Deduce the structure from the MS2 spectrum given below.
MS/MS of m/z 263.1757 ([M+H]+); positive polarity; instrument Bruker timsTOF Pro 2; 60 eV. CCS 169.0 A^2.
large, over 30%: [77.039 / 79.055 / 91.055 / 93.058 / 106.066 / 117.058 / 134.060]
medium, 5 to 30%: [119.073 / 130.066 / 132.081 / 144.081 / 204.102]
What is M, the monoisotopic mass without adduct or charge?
262.1681
Label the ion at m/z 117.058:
C8H7N+
Which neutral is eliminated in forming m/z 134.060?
C7H15NO
Which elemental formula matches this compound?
C15H22N2O2
Sum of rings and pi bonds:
6
Groups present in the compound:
amide, aniline nitrogen, benzene ring
Structure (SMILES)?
Cc1cc(NC2CCOC2)ccc1C(=O)NC(C)C
Compound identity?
2-methyl-4-[(oxolan-3-yl)amino]-N-(propan-2-yl)benzamide
